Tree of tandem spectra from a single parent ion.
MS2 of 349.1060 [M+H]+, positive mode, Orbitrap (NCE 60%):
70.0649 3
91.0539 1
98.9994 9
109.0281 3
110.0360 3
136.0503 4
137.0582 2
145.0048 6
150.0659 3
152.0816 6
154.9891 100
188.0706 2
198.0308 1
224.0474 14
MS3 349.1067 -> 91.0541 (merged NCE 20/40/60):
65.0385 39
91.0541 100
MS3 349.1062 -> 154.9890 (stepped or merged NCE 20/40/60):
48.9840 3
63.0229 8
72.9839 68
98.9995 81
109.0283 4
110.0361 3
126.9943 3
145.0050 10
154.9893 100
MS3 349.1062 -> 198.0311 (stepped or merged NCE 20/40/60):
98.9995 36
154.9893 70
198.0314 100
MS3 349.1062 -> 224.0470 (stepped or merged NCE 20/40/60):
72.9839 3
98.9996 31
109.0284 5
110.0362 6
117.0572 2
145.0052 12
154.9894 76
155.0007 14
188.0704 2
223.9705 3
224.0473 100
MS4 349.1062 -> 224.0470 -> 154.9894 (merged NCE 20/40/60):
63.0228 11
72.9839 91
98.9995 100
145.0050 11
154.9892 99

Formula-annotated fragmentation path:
C16H18ClN4O3+ -(C9H14N4O)-> C7H4ClO2+
C16H18ClN4O3+ -(C7H9N3O)-> C9H9ClNO2+
C16H18ClN4O3+ -(C5H7N3O)-> C11H11ClNO2+ -(C4H7N)-> C7H4ClO2+
Provide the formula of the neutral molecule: C16H17ClN4O3
Predicted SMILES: N1(C(=O)c2cc(O)ccc2Cl)CCN(c2cc(OC)ncn2)CC1
